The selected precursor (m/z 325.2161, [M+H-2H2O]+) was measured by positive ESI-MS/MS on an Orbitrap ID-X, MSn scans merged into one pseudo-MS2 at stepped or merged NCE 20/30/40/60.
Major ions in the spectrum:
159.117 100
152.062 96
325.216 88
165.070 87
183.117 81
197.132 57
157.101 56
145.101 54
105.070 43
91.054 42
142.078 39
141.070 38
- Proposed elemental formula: C22H32O4
- Which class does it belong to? Fatty Acyls / Eicosanoids
- Annotated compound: Iloprost
- Which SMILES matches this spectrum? C1C(O)C(C=CC(O)C(C)CC#CC)C2CC(=CCCCC(=O)O)CC12
